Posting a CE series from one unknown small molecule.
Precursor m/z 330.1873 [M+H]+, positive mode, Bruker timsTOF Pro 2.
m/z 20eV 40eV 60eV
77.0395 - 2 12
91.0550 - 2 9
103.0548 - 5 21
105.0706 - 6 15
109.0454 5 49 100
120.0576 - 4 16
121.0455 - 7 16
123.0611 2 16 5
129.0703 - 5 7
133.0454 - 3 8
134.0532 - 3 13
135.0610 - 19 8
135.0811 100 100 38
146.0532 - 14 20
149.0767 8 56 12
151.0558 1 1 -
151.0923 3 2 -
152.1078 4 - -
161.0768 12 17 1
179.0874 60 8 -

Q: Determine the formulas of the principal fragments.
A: 179.0874 C11H12FO+, 161.0768 C11H10F+, 149.0767 C10H10F+, 146.0532 C10H7F+, 135.0610 C9H8F+, 134.0532 C9H7F+, 123.0611 C8H8F+, 121.0455 C8H6F+
Q: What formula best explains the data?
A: C20H24FNO2
Q: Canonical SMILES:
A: COc1cc(CNC2(c3cccc(F)c3)CCOCC2)ccc1C
